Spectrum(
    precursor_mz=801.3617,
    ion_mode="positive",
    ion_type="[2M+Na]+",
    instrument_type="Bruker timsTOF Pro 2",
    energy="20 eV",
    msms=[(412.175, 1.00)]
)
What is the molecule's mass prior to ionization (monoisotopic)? 389.1852
Which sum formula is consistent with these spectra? C22H23N5O2
Precursor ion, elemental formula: C44H46N10NaO4+
